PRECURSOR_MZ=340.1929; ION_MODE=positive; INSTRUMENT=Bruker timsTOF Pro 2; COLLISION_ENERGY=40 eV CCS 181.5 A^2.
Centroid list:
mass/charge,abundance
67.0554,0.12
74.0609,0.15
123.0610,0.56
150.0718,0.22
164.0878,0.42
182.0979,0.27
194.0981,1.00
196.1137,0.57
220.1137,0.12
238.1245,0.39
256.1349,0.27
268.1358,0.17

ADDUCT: [M+H]+
NEUTRAL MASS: 339.1846
PRECURSOR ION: C18H27FNO4+
FRAGMENTS: 196.1137 C11H15FNO+, 194.0981 C11H13FNO+, 123.0610 C8H8F+
FORMULA: C18H26FNO4
RDBE: 6
GROUPS: alcohol, tertiary amine, benzene ring, morpholine, aryl fluoride
SMILES: OC(COC1CCOCC1)CN1CCOC(c2cccc(F)c2)C1
